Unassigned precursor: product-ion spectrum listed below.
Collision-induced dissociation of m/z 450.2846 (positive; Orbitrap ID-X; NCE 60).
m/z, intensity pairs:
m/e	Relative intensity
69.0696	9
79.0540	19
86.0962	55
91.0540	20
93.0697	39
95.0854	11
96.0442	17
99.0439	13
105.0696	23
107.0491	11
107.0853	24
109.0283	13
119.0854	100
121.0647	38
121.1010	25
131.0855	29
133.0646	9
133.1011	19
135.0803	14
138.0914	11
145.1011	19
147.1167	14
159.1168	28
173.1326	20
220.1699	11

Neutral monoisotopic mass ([M+H]+): 450.2846 - 1.0073 = 449.2773 Da
Elemental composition C25H39NO6 (-0.9 ppm, RDBE 7), picked from 25 formulas within 5 ppm.
Fragment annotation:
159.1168 C12H15+, loss of C13H25NO6
131.0855 C10H11+, loss of C15H29NO6
121.1010 C9H13+, loss of C16H27NO6
121.0647 C8H9O+, loss of C17H31NO5
119.0854 C9H11+, loss of C16H29NO6
93.0697 C7H9+, loss of C18H31NO6
86.0962 C5H12N+, loss of C20H28O6
Here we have Amiaspochalasin I, C25H39NO6, whose SMILES is COC(=O)C=CC(O)C(O)CCC(C)=CC1C=C(C)C(C)C2C(CC(C)C)NC(=O)C12O.
What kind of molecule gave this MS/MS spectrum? Organoheterocyclic compounds > Isoindoles and derivatives > Isoindolines
Reported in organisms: Aspergillus micronesiensis, Aspergillus flavipes
